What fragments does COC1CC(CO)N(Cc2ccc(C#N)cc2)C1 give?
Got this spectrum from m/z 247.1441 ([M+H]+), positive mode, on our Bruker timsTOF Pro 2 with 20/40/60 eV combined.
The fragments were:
> 30 %: 89.0390 [C7H5+], 116.0499 [C8H6N+], 247.1447 [C14H19N2O2+]
5–30 %: 130.0864 [C6H12NO2+], 197.1077 [C13H13N2+]
≤ 5 %: 68.0500 [C4H6N+], 98.0605 [C5H8NO+], 100.0764 [C5H10NO+], 215.1181 [C13H15N2O+], 229.1337 [C14H17N2O+]
Ion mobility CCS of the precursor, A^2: 159.8
